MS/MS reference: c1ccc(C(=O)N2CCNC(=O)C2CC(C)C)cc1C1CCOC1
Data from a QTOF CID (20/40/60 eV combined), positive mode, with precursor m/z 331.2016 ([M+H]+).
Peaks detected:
LARGE, 30-100% | 175.077 [C11H11O2+] / 218.118 [C13H16NO2+] / 303.208 [C18H27N2O2+]
MEDIUM, 5-30% | 91.055 [C7H7+] / 119.050 [C8H7O+] / 129.070 [C10H9+] / 188.108 [C12H14NO+] / 331.203 [C19H27N2O3+]
SMALL, 0-5% | 115.055 [C9H7+] / 128.063 [C10H8+] / 131.086 [C10H11+] / 147.081 [C10H11O+] / 156.082 [C11H10N+] / 157.068 / 198.092 [C13H12NO+] / 200.108 [C13H14NO+]
CCS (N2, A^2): 177.7
